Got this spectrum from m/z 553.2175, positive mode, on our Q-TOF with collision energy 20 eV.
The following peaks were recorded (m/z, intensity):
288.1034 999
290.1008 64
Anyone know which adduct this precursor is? [2M+Na]+
State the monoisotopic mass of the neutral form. 265.1136
Anyone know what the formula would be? C14H19NO2S
Main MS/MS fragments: 288.1034 C14H19NNaO2S+
Determine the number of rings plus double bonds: 6
